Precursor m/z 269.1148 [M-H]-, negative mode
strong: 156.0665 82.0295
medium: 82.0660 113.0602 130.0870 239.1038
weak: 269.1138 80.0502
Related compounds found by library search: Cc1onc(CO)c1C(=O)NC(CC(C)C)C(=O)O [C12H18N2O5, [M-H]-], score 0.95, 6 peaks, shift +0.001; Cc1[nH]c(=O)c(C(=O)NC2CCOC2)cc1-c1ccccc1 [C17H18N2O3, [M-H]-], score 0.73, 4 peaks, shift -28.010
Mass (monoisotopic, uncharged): 270.1216
Possible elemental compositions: C12H24ClFOS (+0.1 ppm), C18H16F2 (+0.3 ppm), C12H18N2O5 (+1.9 ppm), C15H23ClS (+4.4 ppm); 22 CHNOPSFCl formulas within 10 ppm
State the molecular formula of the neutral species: C12H18N2O5
How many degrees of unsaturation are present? 5
Which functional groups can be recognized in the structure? carboxylic acid, amide, alcohol
Identify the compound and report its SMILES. CCCCC(NC(=O)c1c(CO)noc1C)C(=O)O
What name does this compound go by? 2-{[3-(hydroxymethyl)-5-methyl-1,2-oxazol-4-yl]formamido}hexanoic acid
Instrument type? Bruker timsTOF Pro 2
Which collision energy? 20/40/60 eV combined
Collision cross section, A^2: 236.9
